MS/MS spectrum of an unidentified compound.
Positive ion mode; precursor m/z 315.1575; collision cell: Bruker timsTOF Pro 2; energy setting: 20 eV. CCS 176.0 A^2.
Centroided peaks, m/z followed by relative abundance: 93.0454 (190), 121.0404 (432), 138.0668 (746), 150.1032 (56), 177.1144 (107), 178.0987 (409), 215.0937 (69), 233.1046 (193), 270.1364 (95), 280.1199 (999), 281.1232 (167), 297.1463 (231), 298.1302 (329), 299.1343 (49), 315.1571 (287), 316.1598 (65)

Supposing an [M+H]+ ion, M works out to 315.1575 - 1.0073 = 314.1502 Da.
38 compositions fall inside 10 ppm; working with C15H18N6O2 (+3.5 ppm; RDBE 10).
What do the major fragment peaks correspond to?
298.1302 C15H16N5O2+, loss of ammonia (H3N)
297.1463 C15H17N6O+, loss of water (H2O)
280.1199 C15H14N5O+, loss of H5NO
233.1046 C11H13N4O2+, loss of C4H6N2
178.0987 C9H12N3O+, loss of C6H7N3O
177.1144 C9H13N4+, loss of C6H6N2O2
138.0668 C6H8N3O+, loss of C9H11N3O
121.0404 C6H5N2O+, loss of C9H14N4O
93.0454 C5H5N2+, loss of C10H14N4O2
Top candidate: 6-amino-N-[(2R,3R)-2-(1-methyl-1H-pyrazol-5-yl)-6-oxopiperidin-3-yl]pyridine-2-carboxamide, C15H18N6O2, SMILES Cn1nccc1C1NC(=O)CCC1NC(=O)c1cccc(N)n1
